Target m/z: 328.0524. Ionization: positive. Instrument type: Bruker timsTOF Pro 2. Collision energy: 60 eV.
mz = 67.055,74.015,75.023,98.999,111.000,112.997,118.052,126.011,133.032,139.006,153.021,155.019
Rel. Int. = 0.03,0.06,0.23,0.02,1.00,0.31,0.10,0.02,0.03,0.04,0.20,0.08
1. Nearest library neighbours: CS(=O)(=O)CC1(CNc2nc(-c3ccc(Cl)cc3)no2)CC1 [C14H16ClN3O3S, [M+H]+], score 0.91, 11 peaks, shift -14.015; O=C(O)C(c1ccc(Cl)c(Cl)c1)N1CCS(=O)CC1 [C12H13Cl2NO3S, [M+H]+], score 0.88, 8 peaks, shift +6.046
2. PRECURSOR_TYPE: [M+H]+
3. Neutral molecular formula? C13H14ClN3O3S
4. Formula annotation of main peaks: 153.021 C7H6ClN2+, 133.032 C5H9O2S+, 118.052 C7H6N2+, 111.000 C6H4Cl+, 75.023 C6H3+, 74.015 C6H2+
5. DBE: 8
6. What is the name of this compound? 3-({[3-(3-chlorophenyl)-1,2,4-oxadiazol-5-yl]amino}methyl)-1lambda6-thiolane-1,1-dione
7. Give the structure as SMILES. O=S1(=O)CCC(CNc2nc(-c3cccc(Cl)c3)no2)C1
